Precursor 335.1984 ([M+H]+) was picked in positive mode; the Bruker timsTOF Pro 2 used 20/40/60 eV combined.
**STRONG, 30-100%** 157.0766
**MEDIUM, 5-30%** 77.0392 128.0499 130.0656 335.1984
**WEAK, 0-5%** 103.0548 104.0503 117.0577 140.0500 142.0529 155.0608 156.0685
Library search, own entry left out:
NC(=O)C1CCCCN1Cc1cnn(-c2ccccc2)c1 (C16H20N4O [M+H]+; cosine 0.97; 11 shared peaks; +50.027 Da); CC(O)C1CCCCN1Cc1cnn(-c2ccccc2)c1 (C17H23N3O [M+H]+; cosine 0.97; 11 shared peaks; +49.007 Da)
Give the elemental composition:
C19H22N6
Identify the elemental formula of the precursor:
C19H23N6+
Which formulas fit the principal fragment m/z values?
157.0766 C10H9N2+; 142.0529 C9H6N2+; 128.0499 C9H6N+; 77.0392 C6H5+
What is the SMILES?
C(NC1CCCN(c2cccnn2)C1)c1cnn(-c2ccccc2)c1
Assigned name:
N-[(1-phenyl-1H-pyrazol-4-yl)methyl]-1-(pyridazin-3-yl)piperidin-3-amine
